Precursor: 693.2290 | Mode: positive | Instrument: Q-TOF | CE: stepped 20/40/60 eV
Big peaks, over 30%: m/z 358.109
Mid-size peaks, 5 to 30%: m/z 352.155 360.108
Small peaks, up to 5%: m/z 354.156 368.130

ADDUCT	[2M+Na]+
FORMULA	C17H21NO4S
PRECURSOR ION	C34H42N2NaO8S2+
FRAGMENTS	358.109 C17H21NNaO4S+
RDBE	8
